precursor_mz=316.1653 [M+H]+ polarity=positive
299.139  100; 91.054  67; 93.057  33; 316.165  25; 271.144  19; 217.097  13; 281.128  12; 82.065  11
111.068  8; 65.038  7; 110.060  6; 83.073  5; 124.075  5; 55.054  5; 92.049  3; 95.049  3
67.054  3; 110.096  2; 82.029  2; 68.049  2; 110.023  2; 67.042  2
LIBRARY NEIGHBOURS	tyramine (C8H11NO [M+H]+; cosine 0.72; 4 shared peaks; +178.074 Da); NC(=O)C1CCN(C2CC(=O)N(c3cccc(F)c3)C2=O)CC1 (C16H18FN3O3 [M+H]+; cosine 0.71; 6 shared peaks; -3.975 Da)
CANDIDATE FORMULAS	C17H21N3O3 (-0.9 ppm), C10H27ClN5O2P (-3.4 ppm), C17H24ClF2N (+4.7 ppm); 17 CHNOPSFCl formulas within 5 ppm
FORMULA	C17H21N3O3
NEUTRAL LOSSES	H3N (ammonia) to 299.139, CH3NO (formamide (or NH3 + CO)) to 271.144
DIAGNOSTIC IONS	91.054 = benzyl/tropylium
GROUPS	amide, imide, tertiary amine, benzene ring, piperidine
SMILES	C(c1ccccc1)N1C(=O)CC(N2CCC(C(N)=O)CC2)C1=O
INSTRUMENT	Orbitrap ID-X, MSn scans merged into one pseudo-MS2
COLLISION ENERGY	stepped or merged NCE 20/30/40/60
